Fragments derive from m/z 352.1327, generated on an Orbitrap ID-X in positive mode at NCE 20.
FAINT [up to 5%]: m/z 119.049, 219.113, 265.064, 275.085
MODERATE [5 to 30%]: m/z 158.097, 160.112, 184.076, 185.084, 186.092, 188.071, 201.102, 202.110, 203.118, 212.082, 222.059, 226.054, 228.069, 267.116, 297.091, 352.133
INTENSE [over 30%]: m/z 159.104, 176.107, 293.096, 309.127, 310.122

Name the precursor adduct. [M+H]+. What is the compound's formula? C16H21N3O4S. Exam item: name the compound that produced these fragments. N-{3-ETHYL-4-[3-(ETHYLSULFAMOYL)-4-METHYLPHENYL]-1,2-OXAZOL-5-YL}ACETAMIDE. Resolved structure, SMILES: CCNS(=O)(=O)c1cc(-c2c(CC)noc2NC(C)=O)ccc1C.
